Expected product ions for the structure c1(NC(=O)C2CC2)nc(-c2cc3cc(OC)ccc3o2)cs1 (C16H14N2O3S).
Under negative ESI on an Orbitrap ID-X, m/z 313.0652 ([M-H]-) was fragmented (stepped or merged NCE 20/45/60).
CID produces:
strong (>30%): 109.0402 298.0411 [C15H10N2O3S-] 313.0651 [C16H13N2O3S-]
medium (5-30%): 229.0075 [C11H5N2O2S-] 244.0307 [C12H8N2O2S-]
weak (<5%): 57.9751 140.0170 197.0352 230.0151 [C11H6N2O2S-] 245.0381 [C12H9N2O2S-]
